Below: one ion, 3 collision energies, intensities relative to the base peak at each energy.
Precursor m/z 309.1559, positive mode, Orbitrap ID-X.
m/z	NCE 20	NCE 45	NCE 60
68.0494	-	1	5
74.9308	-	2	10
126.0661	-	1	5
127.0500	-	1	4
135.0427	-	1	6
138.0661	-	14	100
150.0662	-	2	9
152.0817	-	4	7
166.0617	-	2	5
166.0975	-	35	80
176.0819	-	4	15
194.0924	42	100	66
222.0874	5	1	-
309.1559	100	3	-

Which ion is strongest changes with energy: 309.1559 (C14H21N4O4+) at the low end, 138.0661 (C6H8N3O+) at the high end.
What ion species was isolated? [M+H]+. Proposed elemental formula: C14H20N4O4. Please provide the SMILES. COc1cnc(N2CCOC(C(=O)N3CCOCC3)C2)nc1. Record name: 4-(5-methoxypyrimidin-2-yl)-2-(morpholine-4-carbonyl)morpholine.
